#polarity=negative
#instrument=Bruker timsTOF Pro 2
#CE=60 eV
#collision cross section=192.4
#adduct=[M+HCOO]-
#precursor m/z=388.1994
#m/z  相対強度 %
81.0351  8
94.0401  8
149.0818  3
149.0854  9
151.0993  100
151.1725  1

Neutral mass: 343.2008. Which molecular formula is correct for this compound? C18H25N5O2. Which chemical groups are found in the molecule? methoxy, urea, benzene ring, piperidine. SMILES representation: COc1ccc(C)cc1C(C)NC(=O)N1CCC(c2nnc[nH]2)CC1.
